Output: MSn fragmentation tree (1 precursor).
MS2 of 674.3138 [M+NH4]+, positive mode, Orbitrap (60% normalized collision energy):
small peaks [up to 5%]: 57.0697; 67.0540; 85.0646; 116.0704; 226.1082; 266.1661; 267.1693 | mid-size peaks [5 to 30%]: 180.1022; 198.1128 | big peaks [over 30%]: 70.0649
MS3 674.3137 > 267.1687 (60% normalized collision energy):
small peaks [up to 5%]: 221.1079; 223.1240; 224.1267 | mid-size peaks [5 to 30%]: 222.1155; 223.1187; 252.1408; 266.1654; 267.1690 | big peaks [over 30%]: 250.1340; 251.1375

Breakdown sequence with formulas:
C30H48N3O14+ -(C16H25NO11)-> C14H23N2O3+
FORMULA	C30H44N2O14
SMILES	O=C(OCOC(=O)C1CCCN1C(=O)CCCCC(=O)N1CCCC1C(=O)OCOC(=O)OC1CCOCC1)OC1CCOCC1
NAME	amyloid P-IN-1
